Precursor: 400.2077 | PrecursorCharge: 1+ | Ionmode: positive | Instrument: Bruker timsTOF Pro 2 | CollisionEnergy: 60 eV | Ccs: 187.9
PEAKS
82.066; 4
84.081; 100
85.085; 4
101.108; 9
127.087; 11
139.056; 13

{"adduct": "[M+H]+", "precursor_ion": "C19H31FN3O3S+", "diagnostic_ions": "84.081 = tetrahydropyridinium (piperidine type)", "formula": "C19H30FN3O3S", "groups": "tertiary amine, urea, benzene ring, piperidine, aryl fluoride", "smiles": "CC(NC(=O)NC1CCN(C(C)(C)C)CC1)c1ccc(S(C)(=O)=O)c(F)c1", "name": "3-(1-tert-butylpiperidin-4-yl)-1-[1-(3-fluoro-4-methanesulfonylphenyl)ethyl]urea"}
